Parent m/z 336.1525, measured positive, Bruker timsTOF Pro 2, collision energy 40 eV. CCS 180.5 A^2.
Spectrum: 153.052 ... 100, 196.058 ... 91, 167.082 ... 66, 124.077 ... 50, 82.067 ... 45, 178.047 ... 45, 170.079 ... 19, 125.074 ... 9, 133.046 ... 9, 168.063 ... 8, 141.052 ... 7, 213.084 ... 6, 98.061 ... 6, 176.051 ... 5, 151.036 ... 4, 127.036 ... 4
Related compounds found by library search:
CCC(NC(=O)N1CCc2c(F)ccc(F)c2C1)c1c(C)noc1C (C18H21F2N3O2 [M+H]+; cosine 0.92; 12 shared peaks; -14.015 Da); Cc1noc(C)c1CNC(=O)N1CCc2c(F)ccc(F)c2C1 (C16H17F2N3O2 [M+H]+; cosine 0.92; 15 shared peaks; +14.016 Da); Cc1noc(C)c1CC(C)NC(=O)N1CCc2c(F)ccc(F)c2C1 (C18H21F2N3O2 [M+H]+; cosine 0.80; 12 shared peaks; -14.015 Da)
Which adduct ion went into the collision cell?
[M+H]+
Formulas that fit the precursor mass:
C20H21N3S (-1.2 ppm), C9H21ClF3N7O (+1.2 ppm), C17H19F2N3O2 (+2.1 ppm), C11H21F4N3O4 (-4.8 ppm); 45 CHNOPSFCl formulas within 10 ppm
Identify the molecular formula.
C17H19F2N3O2
Substance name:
N-[1-(3,5-dimethyl-1,2-oxazol-4-yl)ethyl]-5,7-difluoro-1,2,3,4-tetrahydroisoquinoline-2-carboxamide
SMILES:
O=C(NC(C)c1c(C)noc1C)N1CCc2c(F)cc(F)cc2C1
